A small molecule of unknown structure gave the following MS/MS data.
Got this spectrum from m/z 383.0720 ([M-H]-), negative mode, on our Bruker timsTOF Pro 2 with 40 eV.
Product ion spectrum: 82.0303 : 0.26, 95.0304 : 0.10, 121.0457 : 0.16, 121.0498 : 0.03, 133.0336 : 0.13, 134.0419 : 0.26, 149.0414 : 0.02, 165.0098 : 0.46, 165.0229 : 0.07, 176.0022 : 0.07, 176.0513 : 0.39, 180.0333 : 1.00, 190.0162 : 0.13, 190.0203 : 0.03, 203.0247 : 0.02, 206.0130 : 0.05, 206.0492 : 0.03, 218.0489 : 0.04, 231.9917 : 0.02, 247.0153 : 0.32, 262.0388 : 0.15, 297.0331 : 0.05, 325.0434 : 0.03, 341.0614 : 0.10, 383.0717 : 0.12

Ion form [M-H]-; neutral M computed as 383.0720 + 1.0073 = 384.0793.
191 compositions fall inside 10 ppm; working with C19H14ClFN4O2 (+0.9 ppm; RDBE 14).
Annotated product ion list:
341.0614 C17H11ClFN4O-, loss of C2H2O
190.0162 C9H5ClN3-, loss of C10H8FNO2
180.0333 C8H7ClN3-, loss of C11H6FNO2
176.0513 C10H7FNO-, loss of C9H6ClN3O
134.0419 C8H5FN-, loss of C11H8ClN3O2
133.0336 C8H4FN-, loss of C11H9ClN3O2
82.0303 C4H4NO-, loss of C15H9ClFN3O
Matched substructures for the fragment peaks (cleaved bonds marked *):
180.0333 *Nc1nc2cc(Cl)ccc2n1C
176.0513 *c1c(-c2ccc(F)cc2)noc1C
82.0303 *c1noc(C)c1*
Answer: C19H14ClFN4O2, Cc1onc(-c2ccc(F)cc2)c1C(=O)Nc1nc2cc(Cl)ccc2n1C
